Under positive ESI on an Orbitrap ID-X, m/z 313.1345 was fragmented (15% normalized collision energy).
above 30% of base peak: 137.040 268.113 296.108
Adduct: [M+H]+
Candidate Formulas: C18H17FN2O2 (-0.6 ppm), C10H21FN4O4S (+1.5 ppm), C13H18ClFN6 (+2.2 ppm); 22 CHNOPSFCl formulas within 5 ppm
Formula: C18H17FN2O2
Precursor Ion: C18H18FN2O2+
Smiles: Cc1cc(F)ccc1C(=O)N1Cc2ccccc2CC1C(N)=O
